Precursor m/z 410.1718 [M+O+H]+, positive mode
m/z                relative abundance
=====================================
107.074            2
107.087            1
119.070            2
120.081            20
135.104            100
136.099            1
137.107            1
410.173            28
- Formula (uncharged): C17H26F3N3O2S
- Proposed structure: CC(C)c1cccc(CN2CCC(N(CC(F)(F)F)S(C)(=O)=O)CC2)n1
- Molecule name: N-(1-{[6-(propan-2-yl)pyridin-2-yl]methyl}piperidin-4-yl)-N-(2,2,2-trifluoroethyl)methanesulfonamide
- MS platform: Bruker timsTOF Pro 2
- CE: 20/40/60 eV combined
- CCS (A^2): 192.0
